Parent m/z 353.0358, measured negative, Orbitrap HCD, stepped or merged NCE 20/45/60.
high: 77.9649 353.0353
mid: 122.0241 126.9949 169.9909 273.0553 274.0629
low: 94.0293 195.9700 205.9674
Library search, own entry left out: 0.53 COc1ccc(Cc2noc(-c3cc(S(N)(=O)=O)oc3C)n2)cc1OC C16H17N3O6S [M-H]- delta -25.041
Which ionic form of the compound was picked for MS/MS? [M-H]-
Formulas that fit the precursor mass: C15H15ClN2O4S (-2.9 ppm), C15H12ClFN2O5 (+3.4 ppm), C10H18ClF2O7P (-4.5 ppm); 74 CHNOPSFCl formulas within 5 ppm
Formula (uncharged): C15H15ClN2O4S
Which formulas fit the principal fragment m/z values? 274.0629 C15H13ClNO2-; 273.0553 C15H12ClNO2-; 169.9909 C6H4NO3S-; 126.9949 C6H4ClO-; 77.9649 NO2S-
Please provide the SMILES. Cc1cccc(C)c1NC(=O)c1cc(S(N)(=O)=O)c(Cl)cc1O
Best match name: Xipamide
